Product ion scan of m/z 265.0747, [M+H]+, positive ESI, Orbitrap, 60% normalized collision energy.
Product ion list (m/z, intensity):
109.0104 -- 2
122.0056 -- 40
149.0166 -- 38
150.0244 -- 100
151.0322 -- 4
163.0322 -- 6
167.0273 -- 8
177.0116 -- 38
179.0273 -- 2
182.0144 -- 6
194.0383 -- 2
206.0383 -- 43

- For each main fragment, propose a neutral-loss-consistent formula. 206.0383 C9H8N3OS+; 177.0116 C8H5N2OS+; 163.0322 C8H7N2S+; 151.0322 C7H7N2S+; 150.0244 C7H6N2S+; 149.0166 C7H5N2S+
- Neutral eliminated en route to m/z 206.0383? C2H5NO
- So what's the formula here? C11H12N4O2S
- Sum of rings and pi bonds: 8
- Key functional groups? amide; aniline nitrogen; benzene ring; thiazole
- Deduced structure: NC(=O)CCNC(=O)c1ccc2nc(N)sc2c1
